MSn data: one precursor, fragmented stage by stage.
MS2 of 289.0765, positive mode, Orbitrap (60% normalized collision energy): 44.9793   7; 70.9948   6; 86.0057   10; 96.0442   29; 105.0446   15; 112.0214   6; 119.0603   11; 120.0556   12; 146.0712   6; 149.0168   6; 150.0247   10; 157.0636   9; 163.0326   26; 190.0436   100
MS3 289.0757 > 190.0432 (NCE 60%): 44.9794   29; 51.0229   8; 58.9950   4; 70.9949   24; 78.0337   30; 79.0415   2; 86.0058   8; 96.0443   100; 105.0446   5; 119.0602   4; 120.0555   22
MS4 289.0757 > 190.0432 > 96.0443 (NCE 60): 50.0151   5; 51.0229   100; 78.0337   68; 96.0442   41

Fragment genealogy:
C13H13N4O2S+ -(C4H5NO2)-> C9H8N3S+
ADDUCT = [M+H]+
FORMULA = C13H12N4O2S
SMILES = O=C1CCC(=O)N1Cc1csc(Nc2ccccn2)n1
